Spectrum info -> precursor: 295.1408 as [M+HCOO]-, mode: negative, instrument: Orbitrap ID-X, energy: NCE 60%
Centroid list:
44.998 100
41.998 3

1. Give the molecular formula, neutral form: C12H18N4O2
2. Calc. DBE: 6
3. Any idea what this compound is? 3-[2-(1-hydroxycyclobutyl)ethyl]-1-[(pyridazin-3-yl)methyl]urea
4. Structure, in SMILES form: O=C(NCCC1(O)CCC1)NCc1cccnn1
